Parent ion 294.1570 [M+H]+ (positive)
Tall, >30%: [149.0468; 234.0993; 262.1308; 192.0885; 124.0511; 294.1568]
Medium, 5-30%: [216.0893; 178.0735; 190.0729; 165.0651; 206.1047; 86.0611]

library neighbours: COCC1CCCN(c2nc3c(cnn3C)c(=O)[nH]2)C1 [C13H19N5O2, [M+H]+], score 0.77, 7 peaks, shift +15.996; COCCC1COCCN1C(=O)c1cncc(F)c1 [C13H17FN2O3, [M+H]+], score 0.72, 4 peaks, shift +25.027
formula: C13H19N5O3
smiles: COCCC1COCCN1c1nc2c(cnn2C)c(=O)[nH]1
name: 6-[3-(2-methoxyethyl)morpholin-4-yl]-1-methyl-1H,4H,5H-pyrazolo[3,4-d]pyrimidin-4-one
instrument: Bruker timsTOF Pro 2
collision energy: 40 eV
ccs: 167.4
